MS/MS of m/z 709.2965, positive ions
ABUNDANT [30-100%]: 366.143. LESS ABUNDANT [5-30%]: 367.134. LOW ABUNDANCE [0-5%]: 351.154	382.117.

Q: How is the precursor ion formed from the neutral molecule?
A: [2M+Na]+
Q: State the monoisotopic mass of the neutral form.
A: 343.1532
Q: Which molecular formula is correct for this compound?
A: C18H21N3O4
Q: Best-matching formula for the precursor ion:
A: C36H42N6NaO8+
Q: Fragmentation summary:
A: 366.143 C18H21N3NaO4+
Q: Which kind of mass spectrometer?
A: Bruker timsTOF Pro 2
Q: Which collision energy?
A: 20 eV
Q: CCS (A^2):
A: 247.9
